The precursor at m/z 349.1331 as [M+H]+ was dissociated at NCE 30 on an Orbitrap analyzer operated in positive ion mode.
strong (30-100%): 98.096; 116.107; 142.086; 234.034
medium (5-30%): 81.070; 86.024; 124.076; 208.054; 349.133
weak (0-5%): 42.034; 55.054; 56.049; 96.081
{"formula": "C16H20N4O3S", "name": "4-hydroxy-N-[5-(4-methoxyphenyl)-1,3,4-thiadiazol-2-yl]-3,3-dimethylpyrrolidine-1-carboxamide", "smiles": "COc1ccc(-c2nnc(NC(=O)N3CC(O)C(C)(C)C3)s2)cc1"}
